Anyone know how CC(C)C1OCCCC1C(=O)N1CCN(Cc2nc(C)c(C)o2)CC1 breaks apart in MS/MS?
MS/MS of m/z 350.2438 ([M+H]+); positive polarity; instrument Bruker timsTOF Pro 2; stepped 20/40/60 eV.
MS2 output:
strong (>30%): m/z 110.060 / 155.107 / 196.145 / 350.244
medium (5-30%): m/z 99.092 / 109.101 / 241.192 / 278.187
